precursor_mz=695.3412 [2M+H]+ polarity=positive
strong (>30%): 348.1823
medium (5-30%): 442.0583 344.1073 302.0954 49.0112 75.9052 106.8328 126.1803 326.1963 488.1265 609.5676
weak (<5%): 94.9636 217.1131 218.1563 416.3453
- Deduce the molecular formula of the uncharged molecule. C18H25N3O2S
- Canonical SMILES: Cc1ccc(C(C)(C)C)cc1S(=O)(=O)Cc1nnc(C)n1C1CC1
- Instrument: Bruker timsTOF Pro 2
- Collision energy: 20 eV
- Collision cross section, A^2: 252.4
